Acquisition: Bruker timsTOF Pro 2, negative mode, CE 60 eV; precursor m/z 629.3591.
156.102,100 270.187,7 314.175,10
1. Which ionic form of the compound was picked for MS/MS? [2M-H]-
2. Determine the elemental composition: C19H25NO3
3. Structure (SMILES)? O=C(O)CCC1CCCN(C(=O)C2CCCc3ccccc32)C1
